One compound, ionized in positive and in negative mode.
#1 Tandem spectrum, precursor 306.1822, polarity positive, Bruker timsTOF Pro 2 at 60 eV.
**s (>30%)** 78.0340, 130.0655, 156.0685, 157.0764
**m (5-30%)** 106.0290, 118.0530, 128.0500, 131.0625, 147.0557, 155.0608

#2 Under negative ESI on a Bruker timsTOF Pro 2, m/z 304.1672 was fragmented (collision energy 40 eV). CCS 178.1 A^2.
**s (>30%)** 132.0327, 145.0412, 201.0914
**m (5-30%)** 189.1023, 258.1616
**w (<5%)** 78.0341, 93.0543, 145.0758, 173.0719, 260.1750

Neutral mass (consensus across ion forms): 305.1749 from 306.1822 as [M+H]+; 305.1745 from 304.1672 as [M-H]-
Which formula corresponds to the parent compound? C16H23N3O3. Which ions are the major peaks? from the [M+H]+ precursor, 157.0764 C10H9N2+; 156.0685 C10H8N2+; 131.0625 C8H7N2+; 130.0655 C9H8N+; 78.0340 C5H4N+. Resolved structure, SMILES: CC(C)CC(NC(=O)c1cccnc1N1CCCC1)C(=O)O.
